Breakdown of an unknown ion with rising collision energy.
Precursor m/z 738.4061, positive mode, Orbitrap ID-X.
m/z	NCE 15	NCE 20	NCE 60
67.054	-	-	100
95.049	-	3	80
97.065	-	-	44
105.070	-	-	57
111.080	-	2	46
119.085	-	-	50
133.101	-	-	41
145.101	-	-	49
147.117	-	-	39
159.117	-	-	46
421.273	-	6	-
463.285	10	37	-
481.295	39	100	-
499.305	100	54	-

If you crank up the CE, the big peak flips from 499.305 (C30H43O6+) to 67.054 (C5H7+).
1. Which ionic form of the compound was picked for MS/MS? [M+NH4]+
2. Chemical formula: C38H56O13
3. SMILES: C(C)(O)(C(=O)C=CC(C)(C)OC(C)=O)C1C(O)CC2(C)C3CC=C4C(CC(OC5OC(CO)C(O)C(O)C5O)C(=O)C4(C)C)C3(C)C(=O)CC12C
4. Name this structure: Arvenin I
5. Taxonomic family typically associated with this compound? Cucurbitaceae
